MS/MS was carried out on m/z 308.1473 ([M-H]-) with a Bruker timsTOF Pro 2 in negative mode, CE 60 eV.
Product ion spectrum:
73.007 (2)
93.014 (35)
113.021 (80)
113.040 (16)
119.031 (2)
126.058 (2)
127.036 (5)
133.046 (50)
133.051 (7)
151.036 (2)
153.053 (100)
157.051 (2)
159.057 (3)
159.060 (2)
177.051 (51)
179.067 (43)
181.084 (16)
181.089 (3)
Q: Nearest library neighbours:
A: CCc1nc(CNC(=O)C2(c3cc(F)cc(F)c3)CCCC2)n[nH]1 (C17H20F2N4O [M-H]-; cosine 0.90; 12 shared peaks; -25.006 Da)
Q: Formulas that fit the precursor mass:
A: C17H21F2NO2 (+1.8 ppm), C12H21F6NO (+6.0 ppm), C14H25F2NO2S (-9.2 ppm), C15H20F5N (+9.7 ppm); 25 CHNOPSFCl formulas within 10 ppm
Q: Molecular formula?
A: C17H21F2NO2
Q: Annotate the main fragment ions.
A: 181.084 C11H11F2-; 179.067 C11H9F2-; 177.051 C11H7F2-; 153.053 C9H7F2-; 133.051 C8H7NO-; 133.046 C9H6F-; 113.021 C6H3F2-; 93.014 C6H2F-
Q: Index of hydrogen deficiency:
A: 7
Q: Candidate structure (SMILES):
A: O=C(NC1CCCC1O)C1(c2cc(F)cc(F)c2)CCCC1
